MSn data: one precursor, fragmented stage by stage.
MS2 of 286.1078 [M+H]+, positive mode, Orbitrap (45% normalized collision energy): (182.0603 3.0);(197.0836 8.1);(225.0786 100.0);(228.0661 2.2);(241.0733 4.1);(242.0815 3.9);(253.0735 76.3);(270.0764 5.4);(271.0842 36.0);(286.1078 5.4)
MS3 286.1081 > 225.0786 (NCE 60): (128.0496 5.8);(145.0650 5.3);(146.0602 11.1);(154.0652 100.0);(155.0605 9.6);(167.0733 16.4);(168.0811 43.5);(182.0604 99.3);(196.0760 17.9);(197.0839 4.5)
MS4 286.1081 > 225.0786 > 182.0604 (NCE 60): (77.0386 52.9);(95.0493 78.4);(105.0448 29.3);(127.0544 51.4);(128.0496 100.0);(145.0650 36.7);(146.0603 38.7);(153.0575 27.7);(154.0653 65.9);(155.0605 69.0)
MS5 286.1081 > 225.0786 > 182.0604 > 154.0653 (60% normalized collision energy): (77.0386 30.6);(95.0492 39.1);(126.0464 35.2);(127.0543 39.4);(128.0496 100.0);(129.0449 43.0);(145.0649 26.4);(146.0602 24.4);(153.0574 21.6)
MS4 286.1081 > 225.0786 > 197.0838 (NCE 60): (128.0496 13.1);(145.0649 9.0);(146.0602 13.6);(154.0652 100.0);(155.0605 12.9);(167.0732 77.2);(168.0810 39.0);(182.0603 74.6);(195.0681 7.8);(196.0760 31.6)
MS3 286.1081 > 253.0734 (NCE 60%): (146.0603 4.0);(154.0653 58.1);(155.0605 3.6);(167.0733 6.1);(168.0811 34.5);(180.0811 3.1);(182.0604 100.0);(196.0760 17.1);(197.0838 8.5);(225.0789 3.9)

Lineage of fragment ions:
C16H16NO4+ -(C2H5O2)-> C14H11NO2+ -(C2H3O)-> C12H8NO+ -(CO)-> C11H8N+
C16H16NO4+ -(C2H5O2)-> C14H11NO2+ -(CO)-> C13H11NO+
C16H16NO4+ -(CH5O)-> C15H11NO3+
Which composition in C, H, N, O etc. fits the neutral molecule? C16H15NO4. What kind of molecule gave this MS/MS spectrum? Benzoquinolines. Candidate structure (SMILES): COc1cc2c(c(OC)c1O)c(=O)c1ccccc1n2C.
